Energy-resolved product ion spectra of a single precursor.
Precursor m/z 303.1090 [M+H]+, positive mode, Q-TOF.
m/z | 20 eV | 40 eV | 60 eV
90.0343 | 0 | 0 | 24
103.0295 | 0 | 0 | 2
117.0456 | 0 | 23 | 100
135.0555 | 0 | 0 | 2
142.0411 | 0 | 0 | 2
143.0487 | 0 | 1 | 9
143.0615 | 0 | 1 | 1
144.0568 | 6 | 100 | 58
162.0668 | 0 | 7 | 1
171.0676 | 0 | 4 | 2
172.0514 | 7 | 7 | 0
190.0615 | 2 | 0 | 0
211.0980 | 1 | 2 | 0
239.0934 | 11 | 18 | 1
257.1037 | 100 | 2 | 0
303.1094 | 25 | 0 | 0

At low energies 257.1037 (C13H13N4O2+) dominates the spectrum; 117.0456 (C7H5N2+) does so at high energies.
- Which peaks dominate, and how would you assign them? 257.1037 C13H13N4O2+; 239.0934 C13H11N4O+; 144.0568 C8H6N3+; 117.0456 C7H5N2+; 90.0343 C6H4N+
- Write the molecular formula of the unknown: C14H14N4O4
- Please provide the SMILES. O=C(NC1CCOC1C(=O)O)c1cccc(-n2cccn2)n1
